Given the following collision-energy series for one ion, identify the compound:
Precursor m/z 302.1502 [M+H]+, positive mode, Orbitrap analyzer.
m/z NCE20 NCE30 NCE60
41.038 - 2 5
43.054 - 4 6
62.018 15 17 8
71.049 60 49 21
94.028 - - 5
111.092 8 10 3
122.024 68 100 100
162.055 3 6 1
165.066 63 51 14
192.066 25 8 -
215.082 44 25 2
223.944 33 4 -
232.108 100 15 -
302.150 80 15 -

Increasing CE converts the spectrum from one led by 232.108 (C12H14N3O2+) to one led by 122.024 (C6H4NO2+).
Determine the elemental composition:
C16H19N3O3
Tentative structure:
c1cc(C(=O)NCCn2cccc2)cnc1OC1CCOC1
